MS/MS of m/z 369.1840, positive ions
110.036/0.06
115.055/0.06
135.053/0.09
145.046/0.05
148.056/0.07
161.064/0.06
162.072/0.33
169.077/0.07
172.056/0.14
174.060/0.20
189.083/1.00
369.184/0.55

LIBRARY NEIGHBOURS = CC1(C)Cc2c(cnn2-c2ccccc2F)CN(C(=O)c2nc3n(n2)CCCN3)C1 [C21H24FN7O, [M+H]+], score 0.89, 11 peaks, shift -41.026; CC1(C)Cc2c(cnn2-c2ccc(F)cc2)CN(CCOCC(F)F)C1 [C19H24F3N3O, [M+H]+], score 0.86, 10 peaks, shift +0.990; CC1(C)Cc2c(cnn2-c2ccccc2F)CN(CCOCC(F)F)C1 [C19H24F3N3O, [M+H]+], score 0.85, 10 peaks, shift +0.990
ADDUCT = [M+H]+
FORMULA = C19H21FN6O
FRAGMENTS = 189.083 C11H10FN2+; 174.060 C10H7FN2+; 172.056 C11H7FN+; 110.036 C4H4N3O+
SMILES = Cn1cnc(C(=O)N2Cc3cnn(-c4ccc(F)cc4)c3CC(C)(C)C2)n1
INSTRUMENT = Bruker timsTOF Pro 2
COLLISION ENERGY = stepped 20/40/60 eV
CCS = 186.5
